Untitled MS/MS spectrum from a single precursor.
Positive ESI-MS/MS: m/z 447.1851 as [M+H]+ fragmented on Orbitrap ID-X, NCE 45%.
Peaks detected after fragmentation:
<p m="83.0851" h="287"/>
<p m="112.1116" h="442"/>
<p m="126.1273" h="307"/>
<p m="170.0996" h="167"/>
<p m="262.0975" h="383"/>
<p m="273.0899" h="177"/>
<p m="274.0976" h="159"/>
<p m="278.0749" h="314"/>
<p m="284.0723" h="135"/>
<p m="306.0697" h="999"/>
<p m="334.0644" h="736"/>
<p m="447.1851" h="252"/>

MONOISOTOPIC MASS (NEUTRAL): 446.1776
The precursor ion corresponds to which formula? C25H27N4O2S+
Which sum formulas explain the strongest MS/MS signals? 334.0644 C18H12N3O2S+, 306.0697 C17H12N3OS+, 112.1116 C7H14N+
Determine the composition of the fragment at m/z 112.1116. C7H14N+
Identify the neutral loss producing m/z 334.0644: C7H15N
What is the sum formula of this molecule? C25H26N4O2S
Calc. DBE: 15
What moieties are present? amide, lactam, thioether, benzene ring
Enter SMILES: CN(C(=O)CSC1=Nc2ccccc2C2=NC(c3ccccc3)C(=O)N12)C1CCCCC1
